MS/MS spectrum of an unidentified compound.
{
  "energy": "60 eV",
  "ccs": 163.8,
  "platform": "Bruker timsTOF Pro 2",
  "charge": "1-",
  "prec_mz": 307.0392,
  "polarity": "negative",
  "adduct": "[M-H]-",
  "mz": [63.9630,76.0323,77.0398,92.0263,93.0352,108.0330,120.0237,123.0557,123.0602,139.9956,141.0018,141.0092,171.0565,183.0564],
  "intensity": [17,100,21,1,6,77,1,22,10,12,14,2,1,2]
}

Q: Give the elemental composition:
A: C13H12N2O5S
Q: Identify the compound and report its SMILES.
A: Cn1cccc(NS(=O)(=O)c2ccc(C(=O)O)cc2)c1=O
